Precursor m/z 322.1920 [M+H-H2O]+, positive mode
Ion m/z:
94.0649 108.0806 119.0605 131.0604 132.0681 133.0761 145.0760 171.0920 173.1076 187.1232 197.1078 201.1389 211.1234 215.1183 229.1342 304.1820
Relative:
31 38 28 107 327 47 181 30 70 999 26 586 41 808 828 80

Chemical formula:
C20H25N3O2
Interpreted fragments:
229.1342 C14H17N2O+, 215.1183 C13H15N2O+, 201.1389 C13H17N2+, 187.1232 C12H15N2+, 173.1076 C11H13N2+, 145.0760 C9H9N2+, 132.0681 C8H8N2+, 131.0604 C8H7N2+
Instrument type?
Orbitrap ID-X
CE:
NCE 45%
